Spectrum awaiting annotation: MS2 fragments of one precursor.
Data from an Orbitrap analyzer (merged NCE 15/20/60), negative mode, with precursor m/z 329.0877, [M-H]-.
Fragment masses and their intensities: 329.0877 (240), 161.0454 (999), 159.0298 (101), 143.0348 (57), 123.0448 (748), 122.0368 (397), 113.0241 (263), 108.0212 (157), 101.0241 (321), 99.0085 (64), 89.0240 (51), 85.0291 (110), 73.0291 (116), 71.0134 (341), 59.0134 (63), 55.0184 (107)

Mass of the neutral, [M-H]- basis: 329.0877 + 1.0073 = 330.0950 Da
The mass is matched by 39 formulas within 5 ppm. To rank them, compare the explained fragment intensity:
C14H18O9 -0.3 ppm, 100%
C12H20F2O6S +0.3 ppm, 100%
C10H14F4N4O4 -0.4 ppm, 100%
C15H22O4S2 -3.0 ppm, 100%
C15H14N4O5 -4.4 ppm, 100%
Tie-break: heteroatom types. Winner C14H18O9 (-0.3 ppm, RDBE 6); runner-up C15H22O4S2 needs more element kinds.
What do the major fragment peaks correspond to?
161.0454 C6H9O5-, loss of C8H8O4
123.0448 C7H7O2-, loss of C7H10O7
122.0368 C7H6O2-, loss of C7H11O7
113.0241 C5H5O3-, loss of C9H12O6; hexuronic-acid or hexose ring fragment
108.0212 C6H4O2-, loss of C8H13O7
101.0241 C4H5O3-, loss of C10H12O6
71.0134 C3H3O2-, loss of C11H14O7
Bond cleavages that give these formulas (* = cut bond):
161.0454 *C1OC(CO)C(O)C(O)C1O
123.0448 *Cc1cc(O)ccc1O*
122.0368 *Cc1cc(O)ccc1O*
108.0212 *Oc1ccc(O)cc1*
It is Phaseoloidin, C14H18O9; SMILES string C1(Oc2ccc(O)cc2CC(=O)O)OC(CO)C(O)C(O)C1O.
NP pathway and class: Shikimates and Phenylpropanoids / Phenolic acids (C6-C1) / Simple phenolic acids
